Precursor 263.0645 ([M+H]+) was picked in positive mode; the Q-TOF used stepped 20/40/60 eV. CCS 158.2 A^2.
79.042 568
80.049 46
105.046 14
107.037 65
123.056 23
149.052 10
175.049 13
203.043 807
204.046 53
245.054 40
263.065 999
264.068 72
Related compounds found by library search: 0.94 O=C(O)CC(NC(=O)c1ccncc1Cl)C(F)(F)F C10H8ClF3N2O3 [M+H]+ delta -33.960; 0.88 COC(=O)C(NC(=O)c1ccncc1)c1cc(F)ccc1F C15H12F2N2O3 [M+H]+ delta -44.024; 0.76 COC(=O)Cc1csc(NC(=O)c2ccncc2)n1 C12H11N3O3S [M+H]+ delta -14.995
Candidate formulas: C7H10F4N2O4 (-1.7 ppm), C10H9F3N2O3 (+2.7 ppm), C10H12F2N2O2S (-5.8 ppm), C12H10N2O5 (-6.7 ppm), C10H12ClF5 (+9.4 ppm); 32 CHNOPSFCl formulas within 10 ppm
Molecular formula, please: C10H9F3N2O3
Annotate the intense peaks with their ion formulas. 245.054 C10H8F3N2O2+; 203.043 C8H6F3N2O+
What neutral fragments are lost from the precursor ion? H2O (water) to 245.054; C2H4O2 (acetic acid) to 203.043
Key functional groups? carboxylic acid, amide, pyridine, trifluoromethyl
Connectivity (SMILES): O=C(O)CC(NC(=O)c1ccncc1)C(F)(F)F
Putative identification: 4,4,4-trifluoro-3-[(pyridin-4-yl)formamido]butanoic acid
